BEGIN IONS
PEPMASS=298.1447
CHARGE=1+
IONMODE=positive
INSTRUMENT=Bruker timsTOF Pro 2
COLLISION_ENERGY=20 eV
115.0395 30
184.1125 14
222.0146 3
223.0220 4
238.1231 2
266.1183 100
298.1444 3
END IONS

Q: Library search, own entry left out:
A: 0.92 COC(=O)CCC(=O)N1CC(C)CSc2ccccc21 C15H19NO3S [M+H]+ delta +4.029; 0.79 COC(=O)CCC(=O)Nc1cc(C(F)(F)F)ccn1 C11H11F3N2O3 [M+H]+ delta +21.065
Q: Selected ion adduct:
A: [M+H]+
Q: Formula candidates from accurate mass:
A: C11H25ClN3O2P (+0.4 ppm), C18H19NO3 (+3.1 ppm), C8H17F2N7O3 (+4.5 ppm), C13H28ClNS2 (+7.6 ppm), C13H17F2N5O (-9.1 ppm); 25 CHNOPSFCl formulas within 10 ppm
Q: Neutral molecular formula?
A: C18H19NO3
Q: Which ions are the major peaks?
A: 266.1183 C17H16NO2+, 184.1125 C13H14N+, 115.0395 C5H7O3+
Q: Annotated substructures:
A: ester; amide; methoxy; benzene ring
Q: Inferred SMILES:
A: COC(=O)CCC(=O)N(C)c1ccccc1-c1ccccc1
